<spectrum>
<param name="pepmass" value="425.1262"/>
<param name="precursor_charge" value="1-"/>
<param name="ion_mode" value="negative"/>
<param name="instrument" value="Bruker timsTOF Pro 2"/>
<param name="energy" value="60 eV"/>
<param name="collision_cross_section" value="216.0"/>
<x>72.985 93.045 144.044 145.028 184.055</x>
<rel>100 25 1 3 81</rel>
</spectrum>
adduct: [M-H]-
formula: C19H21F3N4O2S
name: 1-[5-(oxan-4-yl)-1,3,4-thiadiazol-2-yl]-3-{1-[3-(trifluoromethyl)phenyl]cyclobutyl}urea
smiles: O=C(Nc1nnc(C2CCOCC2)s1)NC1(c2cccc(C(F)(F)F)c2)CCC1
